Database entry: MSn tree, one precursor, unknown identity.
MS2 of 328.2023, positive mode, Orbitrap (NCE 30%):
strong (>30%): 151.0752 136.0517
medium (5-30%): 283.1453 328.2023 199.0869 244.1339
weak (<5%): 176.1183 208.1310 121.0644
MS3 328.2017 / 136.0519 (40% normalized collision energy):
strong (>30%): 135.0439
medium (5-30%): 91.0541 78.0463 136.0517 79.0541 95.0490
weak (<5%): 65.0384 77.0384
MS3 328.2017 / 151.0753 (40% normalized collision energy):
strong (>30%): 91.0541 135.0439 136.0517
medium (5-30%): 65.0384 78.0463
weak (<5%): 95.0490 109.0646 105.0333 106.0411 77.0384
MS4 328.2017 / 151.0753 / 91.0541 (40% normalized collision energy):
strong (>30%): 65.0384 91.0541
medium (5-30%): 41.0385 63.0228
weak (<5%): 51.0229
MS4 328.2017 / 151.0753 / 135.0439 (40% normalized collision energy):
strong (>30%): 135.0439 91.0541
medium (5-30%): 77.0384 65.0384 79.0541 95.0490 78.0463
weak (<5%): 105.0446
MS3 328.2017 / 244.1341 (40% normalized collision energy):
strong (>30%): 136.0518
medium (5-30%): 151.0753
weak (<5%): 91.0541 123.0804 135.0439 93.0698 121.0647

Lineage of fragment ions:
C19H26N3O2+, minus C11H18N3 gives C8H8O2+
C19H26N3O2+, minus C10H15N3 gives C9H11O2+, minus C2H4O2 gives C7H7+
C19H26N3O2+, minus C10H15N3 gives C9H11O2+, minus CH4 gives C8H7O2+
Q: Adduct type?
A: [M+H]+
Q: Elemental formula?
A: C19H25N3O2
Q: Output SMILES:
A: COc1cccc(CN2CCN(Cc3cccnc3)CC2)c1OC
